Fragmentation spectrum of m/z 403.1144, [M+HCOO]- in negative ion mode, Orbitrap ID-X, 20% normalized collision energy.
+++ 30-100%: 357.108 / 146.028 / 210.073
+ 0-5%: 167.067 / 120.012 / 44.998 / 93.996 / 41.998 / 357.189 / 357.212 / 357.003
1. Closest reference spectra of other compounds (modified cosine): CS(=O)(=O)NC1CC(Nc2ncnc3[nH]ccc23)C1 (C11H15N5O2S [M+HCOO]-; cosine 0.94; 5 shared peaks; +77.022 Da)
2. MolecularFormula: C16H20F2N2O3S
3. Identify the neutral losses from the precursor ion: CH2O2 (formic acid from the adduct) to 357.108
4. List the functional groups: amide, sulfonamide, benzene ring, aryl fluoride
5. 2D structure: C1(NS(C)(=O)=O)CC(NC(=O)C2CC2(C)c2ccc(F)c(F)c2)C1
